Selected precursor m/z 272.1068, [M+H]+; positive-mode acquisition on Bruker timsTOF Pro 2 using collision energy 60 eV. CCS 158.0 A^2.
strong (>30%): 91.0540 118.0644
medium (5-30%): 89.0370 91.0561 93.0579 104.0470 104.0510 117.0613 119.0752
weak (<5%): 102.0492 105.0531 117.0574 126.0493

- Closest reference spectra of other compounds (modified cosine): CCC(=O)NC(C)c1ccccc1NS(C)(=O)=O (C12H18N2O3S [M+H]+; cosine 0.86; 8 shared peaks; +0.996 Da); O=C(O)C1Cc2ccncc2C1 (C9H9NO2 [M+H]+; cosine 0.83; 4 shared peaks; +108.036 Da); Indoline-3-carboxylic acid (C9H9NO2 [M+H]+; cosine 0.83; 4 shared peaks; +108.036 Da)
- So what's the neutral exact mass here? 271.0991
- What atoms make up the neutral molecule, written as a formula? C11H17N3O3S
- Which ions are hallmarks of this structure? 91.0540 = benzyl/tropylium
- Compound: 1-[1-(2-methanesulfonamidophenyl)ethyl]-3-methylurea
- Structure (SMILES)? CNC(=O)NC(C)c1ccccc1NS(C)(=O)=O
